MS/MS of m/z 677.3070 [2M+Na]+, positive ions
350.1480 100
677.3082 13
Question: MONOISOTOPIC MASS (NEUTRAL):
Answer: 327.1583
Question: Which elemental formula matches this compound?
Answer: C18H21N3O3
Question: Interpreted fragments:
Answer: 350.1480 C18H21N3NaO3+
Question: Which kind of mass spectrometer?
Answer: Bruker timsTOF Pro 2
Question: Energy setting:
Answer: 20 eV
Question: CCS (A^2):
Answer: 244.0
